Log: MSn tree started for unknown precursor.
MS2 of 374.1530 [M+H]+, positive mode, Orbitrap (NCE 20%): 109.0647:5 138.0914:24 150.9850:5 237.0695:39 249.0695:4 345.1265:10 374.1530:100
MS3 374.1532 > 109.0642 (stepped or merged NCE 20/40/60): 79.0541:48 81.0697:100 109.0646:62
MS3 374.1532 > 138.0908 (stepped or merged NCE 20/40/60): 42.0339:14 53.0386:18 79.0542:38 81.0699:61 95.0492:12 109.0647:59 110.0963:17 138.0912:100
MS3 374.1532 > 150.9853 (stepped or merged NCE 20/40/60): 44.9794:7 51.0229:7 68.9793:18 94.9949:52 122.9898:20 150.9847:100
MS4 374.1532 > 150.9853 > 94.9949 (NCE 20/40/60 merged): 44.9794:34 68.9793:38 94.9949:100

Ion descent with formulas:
C19H24N3O3S+ -(C12H15N3O2S)-> C7H9O+
C19H24N3O3S+ -(C11H12N2O2S)-> C8H12NO+
C19H24N3O3S+ -(C12H21N3O)-> C7H3O2S+ -(C2O2)-> C5H3S+
What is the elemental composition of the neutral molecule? C19H23N3O3S
Tentative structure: N1(C(=O)c2cc3occc3s2)CCN(C(=O)C2CC23CCNCC3)CC1
